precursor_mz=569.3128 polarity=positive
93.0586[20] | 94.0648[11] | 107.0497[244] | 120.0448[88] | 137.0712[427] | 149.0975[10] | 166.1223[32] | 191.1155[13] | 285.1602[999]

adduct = [2M+H]+
formula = C17H20N2O2
fragments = 285.1602 C17H21N2O2+; 137.0712 C7H9N2O+; 107.0497 C7H7O+
diagnostic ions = 107.0497 = hydroxybenzyl
smiles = CC(CCc1ccc(O)cc1)NC(=O)Cc1cccnc1
instrument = Bruker timsTOF Pro 2
collision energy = 60 eV
ccs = 226.6
